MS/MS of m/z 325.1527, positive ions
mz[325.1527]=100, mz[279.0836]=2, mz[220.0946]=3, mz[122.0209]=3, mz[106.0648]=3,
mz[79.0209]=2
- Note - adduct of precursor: [M+Na]+
- Mass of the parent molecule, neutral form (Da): 302.1630
- Give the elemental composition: C17H22N2O3
- Deduce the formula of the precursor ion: C17H22N2NaO3+
- Assign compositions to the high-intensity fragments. 220.0946 C10H15NNaO3+; 122.0209 C4H5NNaO2+; 106.0648 C7H8N+
- Best-matching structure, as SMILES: CCCCCC(=O)N(CN1C(=O)CCC1=O)c1ccccc1
- Compound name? N-[(2,5-dioxopyrrolidin-1-yl)methyl]-N-phenylhexanamide
- Which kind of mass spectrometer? Orbitrap ID-X
- Energy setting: NCE 20
